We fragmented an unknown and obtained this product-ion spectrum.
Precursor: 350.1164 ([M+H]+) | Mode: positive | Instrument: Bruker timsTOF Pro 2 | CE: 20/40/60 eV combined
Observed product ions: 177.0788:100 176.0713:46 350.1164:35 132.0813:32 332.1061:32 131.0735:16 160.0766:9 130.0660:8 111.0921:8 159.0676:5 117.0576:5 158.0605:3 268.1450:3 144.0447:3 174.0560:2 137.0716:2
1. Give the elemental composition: C16H19N3O4S
2. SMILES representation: CCn1cc(S(=O)(=O)N2CCCc3c(C(=O)O)cccc32)nc1C
3. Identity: 1-[(1-ethyl-2-methyl-1H-imidazol-4-yl)sulfonyl]-1,2,3,4-tetrahydroquinoline-5-carboxylic acid
